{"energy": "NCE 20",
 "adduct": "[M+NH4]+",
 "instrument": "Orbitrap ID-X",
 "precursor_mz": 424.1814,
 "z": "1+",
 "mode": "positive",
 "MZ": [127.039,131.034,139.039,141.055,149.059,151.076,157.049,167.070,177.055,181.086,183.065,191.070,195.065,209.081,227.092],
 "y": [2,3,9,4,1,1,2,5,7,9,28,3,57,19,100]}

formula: C17H26O11
smiles: C1(O)C(O)C(CO)OC(OC2OC=C(C(=O)OC)C3CC(O)OC(C)C23)C1O
name: Morroniside
